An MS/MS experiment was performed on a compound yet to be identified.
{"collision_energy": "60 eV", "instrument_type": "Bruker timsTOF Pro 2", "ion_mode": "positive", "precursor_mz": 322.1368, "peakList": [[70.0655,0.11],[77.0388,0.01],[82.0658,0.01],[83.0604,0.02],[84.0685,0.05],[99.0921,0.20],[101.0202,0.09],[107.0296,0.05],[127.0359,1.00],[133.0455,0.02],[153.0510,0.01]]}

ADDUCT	[M+H]+
FRAGMENTS	127.0359 C7H5F2+, 107.0296 C7H4F+, 99.0921 C5H11N2+, 84.0685 C4H8N2+, 70.0655 C4H8N+
FORMULA	C16H17F2N3O2
RDBE	9
GROUPS	amide; tertiary amine; benzene ring; piperazine; aryl fluoride
SMILES	O=C(Cc1cccc(F)c1F)N1CCN(Cc2ccon2)CC1
